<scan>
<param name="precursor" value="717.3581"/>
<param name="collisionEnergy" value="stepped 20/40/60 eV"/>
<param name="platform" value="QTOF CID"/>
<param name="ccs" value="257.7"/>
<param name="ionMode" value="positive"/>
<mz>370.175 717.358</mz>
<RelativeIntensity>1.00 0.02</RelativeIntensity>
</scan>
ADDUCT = [2M+Na]+
FORMULA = C18H25N3O4
